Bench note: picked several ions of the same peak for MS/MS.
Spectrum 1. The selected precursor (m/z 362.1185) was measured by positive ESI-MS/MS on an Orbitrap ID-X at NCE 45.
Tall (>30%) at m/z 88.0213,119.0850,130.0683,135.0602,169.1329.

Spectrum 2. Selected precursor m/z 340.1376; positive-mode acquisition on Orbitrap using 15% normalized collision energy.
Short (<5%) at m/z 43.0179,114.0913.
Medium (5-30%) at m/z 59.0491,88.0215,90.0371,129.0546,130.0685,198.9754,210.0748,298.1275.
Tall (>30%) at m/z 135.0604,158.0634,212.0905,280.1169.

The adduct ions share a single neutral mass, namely 339.1293 from 362.1185 as [M+Na]+; 339.1303 from 340.1376 as [M+H]+.
{"formula": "C17H22FNO3S", "fragments": "from the [M+Na]+ precursor, 135.0602 C9H8F+, 130.0683 C6H12NS+, 119.0850 C9H11+, 88.0213 C3H6NS+", "smiles": "CC(=O)OC(C)(C)C(=O)N1CCSC(c2ccccc2F)CC1"}
